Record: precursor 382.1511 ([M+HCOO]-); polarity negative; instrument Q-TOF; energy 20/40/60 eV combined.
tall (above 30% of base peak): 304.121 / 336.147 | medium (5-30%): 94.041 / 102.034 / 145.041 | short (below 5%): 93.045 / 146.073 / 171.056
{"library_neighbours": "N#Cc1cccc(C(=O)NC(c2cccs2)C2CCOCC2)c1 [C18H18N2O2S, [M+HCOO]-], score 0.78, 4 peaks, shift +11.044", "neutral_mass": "337.1539", "candidate_formulas": "C18H19N5O2 (-2.9 ppm), C17H24ClN3O2 (-8.3 ppm), C13H24F5NOS (+9.0 ppm); 37 CHNOPSFCl formulas within 10 ppm", "formula": "C18H19N5O2", "precursor_ion": "C19H20N5O4-", "smiles": "COC1CC(CNC(=O)c2cccc(C#N)c2)N(c2ccncn2)C1"}
